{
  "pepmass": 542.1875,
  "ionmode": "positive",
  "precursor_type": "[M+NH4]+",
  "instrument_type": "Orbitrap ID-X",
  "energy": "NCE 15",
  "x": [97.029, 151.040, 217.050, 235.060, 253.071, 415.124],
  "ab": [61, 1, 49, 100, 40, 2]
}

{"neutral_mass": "524.1530", "precursor_ion": "C24H32NO13+", "fragments": "235.060 C12H11O5+, 217.050 C12H9O4+, 97.029 C5H5O2+", "formula": "C24H28O13", "rdbe": "11", "class": "Organic oxygen compounds > Organooxygen compounds > Carbohydrates and carbohydrate conjugates", "np_class": "Terpenoids / Meroterpenoids", "groups": "ester, phenol, alcohol, glycoside, benzene ring", "smiles": "O=C(OCC1(O)COC(OC2C(Oc3ccc(O)cc3)OC(CO)C(O)C2O)C1O)c1ccc(O)cc1", "reported_from": "Myrsine seguinii"}
